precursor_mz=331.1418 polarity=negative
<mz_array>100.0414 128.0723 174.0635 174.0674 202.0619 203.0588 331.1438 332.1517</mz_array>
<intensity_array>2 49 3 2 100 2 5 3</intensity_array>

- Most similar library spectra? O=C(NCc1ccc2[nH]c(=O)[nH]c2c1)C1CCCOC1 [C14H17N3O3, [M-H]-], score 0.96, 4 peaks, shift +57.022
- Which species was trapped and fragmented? [M-H]-
- Which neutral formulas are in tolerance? C16H20N4O4 (+1.9 ppm), C14H28ClF2O2P (+2.2 ppm), C19H19F3N2 (-2.9 ppm), C11H18F2N8O2 (-9.0 ppm); 49 CHNOPSFCl formulas within 10 ppm
- Empirical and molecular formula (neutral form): C16H20N4O4
- Note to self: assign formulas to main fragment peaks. 202.0619 C10H8N3O2-, 128.0723 C6H10NO2-
- What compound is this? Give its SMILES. Cc1nc2cc(=O)[nH]n2c(C)c1CC(=O)N(CC(=O)O)C1CCC1
- MS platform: Bruker timsTOF Pro 2
- Collision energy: 20 eV
- Collision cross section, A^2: 183.2
